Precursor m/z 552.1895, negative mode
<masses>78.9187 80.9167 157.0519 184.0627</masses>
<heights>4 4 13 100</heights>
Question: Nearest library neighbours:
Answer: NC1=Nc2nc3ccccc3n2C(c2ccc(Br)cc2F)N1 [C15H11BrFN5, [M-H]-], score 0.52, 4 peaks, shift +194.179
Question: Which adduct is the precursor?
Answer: [M-H]-
Question: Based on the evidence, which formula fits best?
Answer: C26H23F4N9O
Question: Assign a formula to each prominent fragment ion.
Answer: 184.0627 C9H6N5-; 157.0519 C8H5N4-
Question: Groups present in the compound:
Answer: amide; tertiary amine; nitrile; pyridine; piperidine; pyrazole; pyrimidine
Question: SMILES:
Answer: N#CCC1(n2cc(-c3ncnc4[nH]ccc34)cn2)CN(C2CCN(C(=O)c3ccnc(C(F)(F)F)c3F)CC2)C1
Question: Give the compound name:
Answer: Itacitinib
Question: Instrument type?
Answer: Orbitrap ID-X
Question: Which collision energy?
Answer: NCE 45%
